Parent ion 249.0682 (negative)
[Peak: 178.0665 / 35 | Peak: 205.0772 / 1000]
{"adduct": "[M-H]-", "formula": "C12H11FN2O3", "smiles": "O=C(O)C1=NN(Cc2ccc(F)cc2)C(=O)CC1", "instrument": "Orbitrap ID-X", "collision_energy": "15% (normalized)"}
